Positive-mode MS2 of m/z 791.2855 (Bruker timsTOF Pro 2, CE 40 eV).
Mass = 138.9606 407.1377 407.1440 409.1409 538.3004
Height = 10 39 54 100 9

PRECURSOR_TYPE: [2M+Na]+
Mass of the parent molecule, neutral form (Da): 384.1465
What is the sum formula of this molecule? C19H21ClN6O
